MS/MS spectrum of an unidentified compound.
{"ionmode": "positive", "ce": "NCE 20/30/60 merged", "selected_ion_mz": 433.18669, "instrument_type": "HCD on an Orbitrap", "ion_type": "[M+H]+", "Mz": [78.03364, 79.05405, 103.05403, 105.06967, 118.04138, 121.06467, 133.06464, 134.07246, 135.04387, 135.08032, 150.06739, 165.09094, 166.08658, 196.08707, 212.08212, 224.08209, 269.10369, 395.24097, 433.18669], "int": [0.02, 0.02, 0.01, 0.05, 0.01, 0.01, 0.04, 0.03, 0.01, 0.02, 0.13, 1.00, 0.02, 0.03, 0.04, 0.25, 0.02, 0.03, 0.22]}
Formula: C24H24N4O4
Smiles: COc1ccc(C(C)NC(=O)Cn2c(=O)n(-c3ccccc3)c3ncccc32)cc1OC
Name: N-[1-(3,4-DIMETHOXYPHENYL)ETHYL]-2-{2-OXO-3-PHENYL-1H,2H,3H-IMIDAZO[4,5-B]PYRIDIN-1-YL}ACETAMIDE
